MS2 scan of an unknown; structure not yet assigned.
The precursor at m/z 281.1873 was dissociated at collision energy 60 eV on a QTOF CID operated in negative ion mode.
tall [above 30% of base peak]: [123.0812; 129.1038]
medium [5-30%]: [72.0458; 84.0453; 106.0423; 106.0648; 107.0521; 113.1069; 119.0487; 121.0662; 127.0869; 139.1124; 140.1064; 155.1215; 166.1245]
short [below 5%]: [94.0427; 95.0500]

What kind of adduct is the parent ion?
[M-H]-
Based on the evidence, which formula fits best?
C15H26N2O3
Identify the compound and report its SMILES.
CN1CCCN(C(=O)CC2(CC(=O)O)CCCC2)CC1
